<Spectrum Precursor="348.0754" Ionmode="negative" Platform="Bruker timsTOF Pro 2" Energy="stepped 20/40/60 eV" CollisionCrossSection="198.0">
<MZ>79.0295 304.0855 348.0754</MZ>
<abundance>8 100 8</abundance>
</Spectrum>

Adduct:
[M-H]-
Which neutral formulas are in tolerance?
C18H7N9 (+0.7 ppm), C16H16ClN3O4 (-0.7 ppm), C22H11N3O2 (-7.0 ppm), C10H18ClF2N3O6 (-7.3 ppm), C10H13F6N5S (+8.9 ppm); 101 CHNOPSFCl formulas within 10 ppm
Formula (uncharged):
C16H16ClN3O4
Determine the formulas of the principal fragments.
304.0855 C15H15ClN3O2-; 79.0295 C4H3N2-
Best-matching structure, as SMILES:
COC(c1ccccc1Cl)C(C)NC(=O)c1cnc(C(=O)O)cn1
Structure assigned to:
5-{[1-(2-chlorophenyl)-1-methoxypropan-2-yl]carbamoyl}pyrazine-2-carboxylic acid
